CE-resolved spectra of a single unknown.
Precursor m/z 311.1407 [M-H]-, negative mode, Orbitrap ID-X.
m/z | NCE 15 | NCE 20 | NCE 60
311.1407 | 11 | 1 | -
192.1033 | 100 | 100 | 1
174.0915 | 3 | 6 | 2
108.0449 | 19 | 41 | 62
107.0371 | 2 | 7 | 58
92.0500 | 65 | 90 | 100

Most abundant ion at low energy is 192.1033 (C11H14NO2-); at high energy it is 92.0500 (C6H6N-).
Q: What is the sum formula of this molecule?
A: C18H20N2O3
Q: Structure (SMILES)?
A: O=C(Nc1ccccc1)Nc1ccccc1OCC1CCCO1
